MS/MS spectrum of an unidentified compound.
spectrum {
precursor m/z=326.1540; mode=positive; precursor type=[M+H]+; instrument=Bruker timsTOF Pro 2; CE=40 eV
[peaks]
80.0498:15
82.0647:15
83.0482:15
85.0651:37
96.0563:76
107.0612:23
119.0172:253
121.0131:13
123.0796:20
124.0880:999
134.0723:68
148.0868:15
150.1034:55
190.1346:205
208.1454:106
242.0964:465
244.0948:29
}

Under [M+H]+, neutral M equals 326.1540 - 1.0073 = 325.1467 Da.
Within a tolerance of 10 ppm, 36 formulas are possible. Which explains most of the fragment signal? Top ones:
C12H24FN3O4S -1.3 ppm, 99%
C13H17F2N7O +1.4 ppm, 99%
C15H23N3O3S +2.2 ppm, 98%
Explained-intensity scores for C15H23N3O3S and C13H17F2N7O are indistinguishable; the molecular formula is C15H23N3O3S (+2.2 ppm, RDBE 6).
Assign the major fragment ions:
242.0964 C10H16N3O2S+, loss of C5H8O
208.1454 C11H18N3O+, loss of C4H6O2S
190.1346 C11H16N3+, loss of C4H8O3S
150.1034 C8H12N3+, loss of C7H12O3S
134.0723 C7H8N3+, loss of C8H16O3S
124.0880 C6H10N3+, loss of C9H14O3S
119.0172 C4H7O2S+, loss of C11H17N3O
The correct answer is N-[3-cyclopropyl-1-(1,1-dioxo-1lambda6-thiolan-3-yl)-1H-pyrazol-5-yl]-3-methylbutanamide, C15H23N3O3S, SMILES CC(C)CC(=O)Nc1cc(C2CC2)nn1C1CCS(=O)(=O)C1.
